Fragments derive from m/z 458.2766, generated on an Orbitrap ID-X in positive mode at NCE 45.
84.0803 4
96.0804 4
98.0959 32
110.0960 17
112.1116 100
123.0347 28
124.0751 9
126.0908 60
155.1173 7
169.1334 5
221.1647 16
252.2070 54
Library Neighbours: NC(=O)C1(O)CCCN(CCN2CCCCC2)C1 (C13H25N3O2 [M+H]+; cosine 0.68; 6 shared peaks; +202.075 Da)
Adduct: [M+H]+
Candidate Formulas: C24H35N5O4 (+0.9 ppm), C17H32F5N9 (-1.7 ppm), C23H39NO8 (+3.8 ppm), C15H40N9O3PS (-4.2 ppm); 42 CHNOPSFCl formulas within 5 ppm
Formula: C24H35N5O4
Fragments: 252.2070 C14H26N3O+, 126.0908 C7H12NO+, 112.1116 C7H14N+, 110.0960 C7H12N+, 98.0959 C6H12N+
Groups: amide, methoxy, tertiary amine, benzene ring, piperidine, pyrrolidine
Smiles: C1CC(CNC(=O)C2CCN(Cc3nc(-c4ccc(OC)c(OC)c4)no3)CC2)N(CC)C1
